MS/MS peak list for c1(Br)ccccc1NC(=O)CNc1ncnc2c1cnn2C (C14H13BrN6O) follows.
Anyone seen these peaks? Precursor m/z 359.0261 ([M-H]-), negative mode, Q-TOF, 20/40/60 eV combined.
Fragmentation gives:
78.920 | 46;
90.035 | 3;
133.053 | 13;
169.961 | 53;
188.057 | 100;
359.025 | 7
CCS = 173.2
